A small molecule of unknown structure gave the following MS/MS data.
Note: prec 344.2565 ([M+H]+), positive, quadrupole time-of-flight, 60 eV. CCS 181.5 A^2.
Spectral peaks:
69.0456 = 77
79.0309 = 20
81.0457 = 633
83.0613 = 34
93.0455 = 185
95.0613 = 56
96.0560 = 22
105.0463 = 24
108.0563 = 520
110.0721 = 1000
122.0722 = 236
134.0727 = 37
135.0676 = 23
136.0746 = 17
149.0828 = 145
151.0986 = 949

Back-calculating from [M+H]+, 344.2565 - 1.0073 yields a neutral mass of 343.2492 Da.
Entry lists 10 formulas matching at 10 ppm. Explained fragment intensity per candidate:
C15H30FN7O -1.1 ppm, 95%
C18H29N7 +2.3 ppm, 100%
C22H33NO2 -5.6 ppm, 56%
C17H33N3O4 +6.2 ppm, 74%
C15H33N7S -7.6 ppm, 94%
Fragment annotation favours C18H29N7, with a +2.3 ppm error and RDBE of 8.
Interpretation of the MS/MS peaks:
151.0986 C7H11N4+, loss of C11H19N3
122.0722 C6H8N3+, loss of C12H22N4
110.0721 C5H8N3+, loss of C13H22N4
108.0563 C5H6N3+, loss of C13H24N4
81.0457 C4H5N2+, loss of C14H25N5
Fragment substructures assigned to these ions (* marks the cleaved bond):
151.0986 *CN(C)Cc1nccc(N)n1
122.0722 *c1ccnc(CN(*)C)n1
110.0721 *Cc1nccc(N)n1
108.0563 *Cc1nccc(N)n1
What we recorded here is 2-[({[(2R,3S)-1-ethyl-2-(1-methyl-1H-pyrazol-4-yl)piperidin-3-yl]methyl}(methyl)amino)methyl]pyrimidin-4-amine, with formula C18H29N7 and SMILES CCN1CCCC(CN(C)Cc2nccc(N)n2)C1c1cnn(C)c1.
